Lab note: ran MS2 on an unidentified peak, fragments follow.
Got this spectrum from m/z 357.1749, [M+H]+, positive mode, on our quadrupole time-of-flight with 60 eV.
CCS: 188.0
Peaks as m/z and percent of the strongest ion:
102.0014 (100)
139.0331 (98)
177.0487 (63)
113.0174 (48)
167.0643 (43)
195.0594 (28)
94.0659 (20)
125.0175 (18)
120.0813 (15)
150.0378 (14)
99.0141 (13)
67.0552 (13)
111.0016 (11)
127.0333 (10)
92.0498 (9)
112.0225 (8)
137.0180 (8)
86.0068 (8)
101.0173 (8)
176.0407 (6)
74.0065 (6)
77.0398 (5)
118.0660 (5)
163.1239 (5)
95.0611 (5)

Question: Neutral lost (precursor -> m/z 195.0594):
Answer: C10H14N2
Question: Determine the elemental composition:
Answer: C19H24N4OS
Question: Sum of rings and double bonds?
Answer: 10
Question: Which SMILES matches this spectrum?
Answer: O=C(C1CCN(c2nccs2)CC1)N1CCN(c2ccccc2)CC1
